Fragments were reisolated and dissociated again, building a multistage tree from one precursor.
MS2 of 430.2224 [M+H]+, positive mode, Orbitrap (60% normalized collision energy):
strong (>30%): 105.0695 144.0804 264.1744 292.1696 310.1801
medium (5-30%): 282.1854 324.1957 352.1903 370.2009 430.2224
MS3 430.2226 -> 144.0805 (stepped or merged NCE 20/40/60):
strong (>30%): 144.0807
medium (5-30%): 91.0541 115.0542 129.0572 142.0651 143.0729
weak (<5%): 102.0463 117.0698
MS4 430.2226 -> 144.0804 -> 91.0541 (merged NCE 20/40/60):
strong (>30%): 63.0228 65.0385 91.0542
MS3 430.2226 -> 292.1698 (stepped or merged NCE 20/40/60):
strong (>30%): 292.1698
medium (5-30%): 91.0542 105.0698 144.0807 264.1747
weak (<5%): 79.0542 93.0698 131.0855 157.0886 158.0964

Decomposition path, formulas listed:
C24H32NO6+ -(C4H10O5)-> C20H22NO+
- Formula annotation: C24H31NO6
- Deduced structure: C1(O)C2C(=C)CC34CC5C6C7(C)CC(OC(C)=O)CC6(C13)C(N5C7)C4(O)C2OC(C)=O
- What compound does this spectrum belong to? Guan-fu base A
